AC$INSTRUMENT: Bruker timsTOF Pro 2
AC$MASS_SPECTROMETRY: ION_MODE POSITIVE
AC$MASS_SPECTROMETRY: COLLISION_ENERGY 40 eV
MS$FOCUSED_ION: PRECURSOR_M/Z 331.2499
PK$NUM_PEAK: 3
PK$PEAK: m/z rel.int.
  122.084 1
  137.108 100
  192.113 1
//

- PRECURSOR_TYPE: [M+H]+
- Give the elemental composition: C19H30N4O
- Top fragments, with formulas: 137.108 C8H13N2+
- Putative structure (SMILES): Cn1ccnc1C1N(C(=O)NCC(C)(C)C2=CCCC2)CC1(C)C
